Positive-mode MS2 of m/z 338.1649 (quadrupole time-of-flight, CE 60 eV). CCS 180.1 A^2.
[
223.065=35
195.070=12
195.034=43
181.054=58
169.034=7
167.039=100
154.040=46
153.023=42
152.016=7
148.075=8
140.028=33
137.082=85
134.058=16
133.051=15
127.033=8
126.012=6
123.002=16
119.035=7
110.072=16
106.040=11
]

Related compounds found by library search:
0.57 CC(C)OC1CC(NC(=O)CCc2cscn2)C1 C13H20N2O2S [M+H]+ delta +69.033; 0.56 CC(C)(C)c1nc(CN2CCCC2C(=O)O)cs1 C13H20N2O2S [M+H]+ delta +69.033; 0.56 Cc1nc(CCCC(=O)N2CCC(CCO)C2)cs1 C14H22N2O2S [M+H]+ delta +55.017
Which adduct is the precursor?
[M+H]+
Which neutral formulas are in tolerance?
C15H23N5O2S (+1.1 ppm), C13H28N3O3PS (-3.8 ppm), C20H20FN3O (-4.2 ppm), C13H22F3N5S (+8.4 ppm), C9H23ClF3N7O (-8.4 ppm); 37 CHNOPSFCl formulas within 10 ppm
Neutral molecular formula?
C15H23N5O2S
Product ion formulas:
195.034 C7H7N4OS+, 181.054 C7H9N4S+, 167.039 C6H7N4S+, 153.023 C5H5N4S+, 137.082 C6H9N4+
Assigned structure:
CC1CN(CCCNc2ncnc3c2NC(=O)CS3)CCCO1
Chemical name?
4-{[3-(2-methyl-1,4-oxazepan-4-yl)propyl]amino}-5H,6H,7H-pyrimido[4,5-b][1,4]thiazin-6-one
